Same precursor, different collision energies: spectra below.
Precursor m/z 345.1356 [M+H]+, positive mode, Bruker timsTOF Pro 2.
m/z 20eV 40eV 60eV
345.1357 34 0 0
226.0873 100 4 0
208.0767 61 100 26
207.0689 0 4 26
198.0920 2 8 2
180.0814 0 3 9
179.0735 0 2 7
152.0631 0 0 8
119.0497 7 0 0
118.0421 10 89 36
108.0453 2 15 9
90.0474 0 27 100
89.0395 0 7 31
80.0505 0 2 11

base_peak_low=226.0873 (C14H12NO2+); base_peak_high=90.0474 (C7H6+)
1. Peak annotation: 226.0873 C14H12NO2+, 208.0767 C14H10NO+, 108.0453 C6H6NO+, 90.0474 C7H6+, 89.0395 C7H5+, 80.0505 C5H6N+
2. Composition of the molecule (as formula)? C20H16N4O2
3. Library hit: 4-[(1H-1,2,3-benzotriazol-1-yl)methyl]-N-(2-hydroxyphenyl)benzamide
4. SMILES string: O=C(Nc1ccccc1O)c1ccc(Cn2nnc3ccccc32)cc1
